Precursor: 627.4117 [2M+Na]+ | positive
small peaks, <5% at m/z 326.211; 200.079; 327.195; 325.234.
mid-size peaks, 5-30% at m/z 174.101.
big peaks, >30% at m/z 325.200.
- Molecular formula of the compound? C17H26N4O
- double_bond_equivalents: 7
- Functional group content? tertiary amine; urea; pyridine
- 2D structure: CN(C)Cc1ccnc(NC(=O)NC2CCCC3(CC3)C2)c1
- Identity: 1-{4-[(dimethylamino)methyl]pyridin-2-yl}-3-{spiro[2.5]octan-5-yl}urea
- Instrument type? Bruker timsTOF Pro 2
- Which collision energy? 20/40/60 eV combined
- Collision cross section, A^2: 275.2
